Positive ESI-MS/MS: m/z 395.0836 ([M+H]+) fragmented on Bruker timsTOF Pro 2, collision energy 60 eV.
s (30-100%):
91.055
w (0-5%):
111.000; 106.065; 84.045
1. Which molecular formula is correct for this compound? C18H19ClN2O4S
2. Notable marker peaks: 91.055 = benzyl/tropylium
3. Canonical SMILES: Clc1ccccc1S(=O)(=O)N1CCOC(C(=O)NCc2ccccc2)C1
